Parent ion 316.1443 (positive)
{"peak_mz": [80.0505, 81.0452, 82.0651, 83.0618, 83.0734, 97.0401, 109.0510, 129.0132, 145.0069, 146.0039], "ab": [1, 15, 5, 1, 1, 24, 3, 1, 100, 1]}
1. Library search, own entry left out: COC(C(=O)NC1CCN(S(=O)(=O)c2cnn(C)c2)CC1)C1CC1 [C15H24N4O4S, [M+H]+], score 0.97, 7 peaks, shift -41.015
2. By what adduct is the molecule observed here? [M+H]+
3. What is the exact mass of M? 315.1365
4. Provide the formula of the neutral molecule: C12H21N5O3S
5. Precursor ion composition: C12H22N5O3S+
6. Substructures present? sulfonamide, urea, piperidine, pyrazole
7. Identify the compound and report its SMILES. CCNC(=O)NC1CCN(S(=O)(=O)c2cnn(C)c2)CC1
8. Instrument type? Bruker timsTOF Pro 2
9. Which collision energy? 60 eV
10. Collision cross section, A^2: 170.7
